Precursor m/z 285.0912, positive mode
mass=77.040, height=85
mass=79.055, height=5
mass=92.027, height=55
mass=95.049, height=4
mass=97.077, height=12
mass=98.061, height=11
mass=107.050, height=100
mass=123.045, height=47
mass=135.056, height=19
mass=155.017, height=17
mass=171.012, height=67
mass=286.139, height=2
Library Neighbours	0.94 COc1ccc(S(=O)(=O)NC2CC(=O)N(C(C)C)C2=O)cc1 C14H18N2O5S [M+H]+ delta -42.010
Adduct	[M+H]+
Formula	C12H16N2O4S
Fragments	171.012 C7H7O3S+; 155.017 C7H7O2S+; 107.050 C7H7O+; 92.027 C6H4O+; 77.040 C6H5+
Groups	lactam, methoxy, sulfonamide, benzene ring
Smiles	COc1ccc(S(=O)(=O)N2CCNC(=O)CC2)cc1
Instrument	Bruker timsTOF Pro 2
Collision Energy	40 eV
Ccs	163.8
